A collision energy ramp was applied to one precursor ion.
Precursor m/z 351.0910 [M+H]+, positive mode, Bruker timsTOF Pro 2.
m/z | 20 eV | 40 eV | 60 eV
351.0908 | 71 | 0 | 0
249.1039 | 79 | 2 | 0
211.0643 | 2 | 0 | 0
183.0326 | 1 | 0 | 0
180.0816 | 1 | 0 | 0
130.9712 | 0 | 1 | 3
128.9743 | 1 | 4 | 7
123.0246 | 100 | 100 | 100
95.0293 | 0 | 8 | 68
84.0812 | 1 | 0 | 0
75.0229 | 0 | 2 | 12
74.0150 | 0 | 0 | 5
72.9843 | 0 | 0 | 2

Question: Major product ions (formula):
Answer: 249.1039 C13H14FN2O2+; 123.0246 C7H4FO+; 95.0293 C6H4F+; 75.0229 C6H3+
Question: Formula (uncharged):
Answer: C17H16ClFN2O3
Question: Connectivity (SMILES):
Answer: O=C(c1ccc(Cl)o1)N1CCCN(C(=O)c2ccccc2F)CC1
